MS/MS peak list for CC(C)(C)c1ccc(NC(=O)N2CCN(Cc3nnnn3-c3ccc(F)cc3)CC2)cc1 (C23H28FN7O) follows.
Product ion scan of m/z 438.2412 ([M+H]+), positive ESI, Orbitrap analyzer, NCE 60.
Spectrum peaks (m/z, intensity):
```text
m/z: 99.0911 | I: 100 [C5H11N2+]
m/z: 70.0646 | I: 34 [C4H8N+]
m/z: 56.0491 | I: 26 [C3H6N+]
m/z: 44.0492 | I: 8 [C2H6N+]
m/z: 84.0677 | I: 6 [C4H8N2+]
m/z: 163.0296 | I: 5
m/z: 82.0646 | I: 3 [C5H8N+]
m/z: 274.1910 | I: 2 [C16H24N3O+]
m/z: 97.0756 | I: 2 [C5H9N2+]
m/z: 58.0647 | I: 2 [C3H8N+]
m/z: 148.1114 | I: 2 [C10H14N+]
```
